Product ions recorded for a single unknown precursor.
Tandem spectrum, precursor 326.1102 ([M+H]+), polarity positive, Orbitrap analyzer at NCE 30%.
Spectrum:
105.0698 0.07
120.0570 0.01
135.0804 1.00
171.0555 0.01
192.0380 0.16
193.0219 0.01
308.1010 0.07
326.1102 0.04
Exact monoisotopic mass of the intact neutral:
325.1038
Formula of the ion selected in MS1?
C15H15F3N3O2+
Which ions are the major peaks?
308.1010 C15H13F3N3O+; 192.0380 C6H5F3N3O+; 135.0804 C9H11O+; 105.0698 C8H9+
m/z 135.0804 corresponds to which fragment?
C9H11O+
Detected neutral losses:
H2O (water) to 308.1010
Provide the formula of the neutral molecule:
C15H14F3N3O2
From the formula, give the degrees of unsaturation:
9
Which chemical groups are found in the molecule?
amide; methoxy; benzene ring; pyrimidine; trifluoromethyl
Proposed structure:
COc1cccc(CCNC(=O)c2nccc(C(F)(F)F)n2)c1
